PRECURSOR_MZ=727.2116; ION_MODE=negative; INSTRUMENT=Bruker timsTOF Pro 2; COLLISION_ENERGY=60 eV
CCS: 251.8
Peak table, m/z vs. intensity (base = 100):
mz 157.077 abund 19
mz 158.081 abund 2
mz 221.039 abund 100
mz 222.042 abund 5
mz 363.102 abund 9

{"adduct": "[2M-H]-", "formula": "C17H20N2O5S", "groups": "carboxylic acid, sulfonamide, benzene ring, pyridine", "name": "4-[(7-methylquinoline-8-sulfonamido)methyl]oxane-4-carboxylic acid", "smiles": "Cc1ccc2cccnc2c1S(=O)(=O)NCC1(C(=O)O)CCOCC1"}
